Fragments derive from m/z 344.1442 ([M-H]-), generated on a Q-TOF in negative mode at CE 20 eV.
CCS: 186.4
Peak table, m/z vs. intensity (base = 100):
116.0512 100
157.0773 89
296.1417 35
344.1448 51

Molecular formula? C18H23N3O2S
Which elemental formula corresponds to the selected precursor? C18H22N3O2S-
Neutral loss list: CH4S (methanethiol) to 296.1417
Structure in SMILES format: CSC1(CNC(=O)c2cc(C)n(-c3ccccc3)n2)CCOCC1
